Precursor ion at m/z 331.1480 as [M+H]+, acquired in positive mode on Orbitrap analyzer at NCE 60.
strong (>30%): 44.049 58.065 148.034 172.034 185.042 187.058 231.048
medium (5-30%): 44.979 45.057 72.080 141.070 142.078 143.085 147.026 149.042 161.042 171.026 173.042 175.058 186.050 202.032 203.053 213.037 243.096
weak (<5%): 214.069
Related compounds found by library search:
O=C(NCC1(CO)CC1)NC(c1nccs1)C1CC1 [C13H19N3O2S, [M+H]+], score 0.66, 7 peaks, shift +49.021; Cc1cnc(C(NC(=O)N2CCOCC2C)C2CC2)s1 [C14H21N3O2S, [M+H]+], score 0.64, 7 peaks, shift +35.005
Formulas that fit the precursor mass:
C18H22N2O2S (+1.6 ppm), C10H18N8O5 (+2.1 ppm), C17H24ClFO3 (+2.8 ppm), C15H20F6O (-3.4 ppm); 29 CHNOPSFCl formulas within 5 ppm
What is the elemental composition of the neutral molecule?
C18H22N2O2S
Which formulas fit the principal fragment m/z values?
187.058 C12H11S+; 185.042 C12H9S+; 148.034 C9H8S+
Are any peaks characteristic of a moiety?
58.065 = dimethyliminium
What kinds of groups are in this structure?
ester, tertiary amine, nitrile, benzene ring, thiophene
Which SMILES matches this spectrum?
c1sc2ccc(C)cc2c1C(C#N)(CCN(C)C)C(=O)OCC
